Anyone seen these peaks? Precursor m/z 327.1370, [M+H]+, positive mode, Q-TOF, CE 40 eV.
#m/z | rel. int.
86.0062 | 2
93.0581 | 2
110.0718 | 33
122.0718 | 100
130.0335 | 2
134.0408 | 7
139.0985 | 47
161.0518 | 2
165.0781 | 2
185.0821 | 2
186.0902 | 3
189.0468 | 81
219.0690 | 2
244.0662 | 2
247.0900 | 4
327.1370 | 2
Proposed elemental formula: C16H15FN6O
Annotation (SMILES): O=C(NCc1nnc2n1CCC2)c1cc(-c2ccc(F)cc2)[nH]n1
Can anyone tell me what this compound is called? 5-(4-fluorophenyl)-N-({5H,6H,7H-pyrrolo[2,1-c][1,2,4]triazol-3-yl}methyl)-1H-pyrazole-3-carboxamide
